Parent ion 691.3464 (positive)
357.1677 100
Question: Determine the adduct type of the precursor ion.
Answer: [2M+Na]+
Question: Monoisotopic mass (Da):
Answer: 334.1794
Question: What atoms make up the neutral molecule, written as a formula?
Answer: C20H22N4O
Question: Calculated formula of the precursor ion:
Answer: C40H44N8NaO2+
Question: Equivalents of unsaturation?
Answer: 12
Question: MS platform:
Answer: Bruker timsTOF Pro 2
Question: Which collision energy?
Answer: 40 eV
Question: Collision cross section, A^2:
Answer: 272.4
